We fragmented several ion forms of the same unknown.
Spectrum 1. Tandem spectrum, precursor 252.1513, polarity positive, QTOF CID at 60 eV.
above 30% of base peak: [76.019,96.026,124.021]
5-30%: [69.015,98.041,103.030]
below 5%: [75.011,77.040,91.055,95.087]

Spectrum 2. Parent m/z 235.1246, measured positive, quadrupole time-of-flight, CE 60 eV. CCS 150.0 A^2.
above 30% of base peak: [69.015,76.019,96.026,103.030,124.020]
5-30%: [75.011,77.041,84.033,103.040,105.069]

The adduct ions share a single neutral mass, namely 251.1440 from 252.1513 as [M+H]+; 251.1439 from 235.1246 as [M+H-NH3]+.
{"formula": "C13H18FN3O", "fragments": "from the [M+H-NH3]+ precursor, 124.020 C6H3FNO+; 96.026 C5H3FN+; 84.033 C3H4N2O+", "name": "N-(2-amino-1-cyclopentylethyl)-3-fluoropyridine-4-carboxamide", "smiles": "NCC(NC(=O)c1ccncc1F)C1CCCC1"}
